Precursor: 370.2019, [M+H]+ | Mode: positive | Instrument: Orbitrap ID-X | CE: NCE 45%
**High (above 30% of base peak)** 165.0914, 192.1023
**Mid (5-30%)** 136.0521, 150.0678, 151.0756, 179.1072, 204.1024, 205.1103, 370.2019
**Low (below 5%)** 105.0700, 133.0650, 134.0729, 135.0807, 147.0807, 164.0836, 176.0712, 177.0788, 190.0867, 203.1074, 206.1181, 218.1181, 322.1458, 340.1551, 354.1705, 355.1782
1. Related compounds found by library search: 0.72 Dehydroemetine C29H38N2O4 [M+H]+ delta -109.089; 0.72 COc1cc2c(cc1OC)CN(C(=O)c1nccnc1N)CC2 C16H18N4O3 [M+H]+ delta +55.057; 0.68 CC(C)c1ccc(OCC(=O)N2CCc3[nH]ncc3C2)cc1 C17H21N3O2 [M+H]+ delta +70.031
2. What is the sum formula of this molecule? C22H27NO4
3. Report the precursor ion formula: C22H28NO4+
4. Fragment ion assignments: 205.1103 C12H15NO2+, 204.1024 C12H14NO2+, 192.1023 C11H14NO2+, 179.1072 C11H15O2+, 165.0914 C10H13O2+, 151.0756 C9H11O2+, 150.0678 C9H10O2+, 136.0521 C8H8O2+
5. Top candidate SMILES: COc1cc2c(cc1OC)C1C(C)c3ccc(OC)c(OC)c3CN1CC2
6. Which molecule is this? Corydaline
7. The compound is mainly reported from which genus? Corydalis
